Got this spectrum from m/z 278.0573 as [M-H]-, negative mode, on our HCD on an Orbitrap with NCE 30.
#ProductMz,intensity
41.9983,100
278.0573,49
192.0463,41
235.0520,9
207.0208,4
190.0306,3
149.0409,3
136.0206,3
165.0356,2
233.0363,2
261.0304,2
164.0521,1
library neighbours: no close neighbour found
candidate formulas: C7H11ClFN7O2 (-0.4 ppm), C9H14ClF4NO2 (-1.2 ppm), C12H10FN3O4 (-3.4 ppm), C9H10N7O2P (+4.4 ppm); 16 CHNOPSFCl formulas within 5 ppm
formula: C12H10FN3O4
fragments: 235.0520 C11H8FN2O3-, 207.0208 C9H4FN2O3-, 192.0463 C10H7FNO2-, 41.9983 CNO-
neutral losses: CHNO (isocyanic acid) to 235.0520
smiles: NC(=O)C1CC2(NC(=O)NC2=O)c2cc(F)ccc2O1
name: Fidarestat
